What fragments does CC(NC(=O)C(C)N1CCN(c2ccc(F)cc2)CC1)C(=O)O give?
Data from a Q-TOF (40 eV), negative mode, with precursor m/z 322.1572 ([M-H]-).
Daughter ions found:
179.0971|22; 136.0570|25; 134.0420|23; 127.0880|248;
110.0410|323; 98.0614|24; 90.0353|25; 88.0405|999
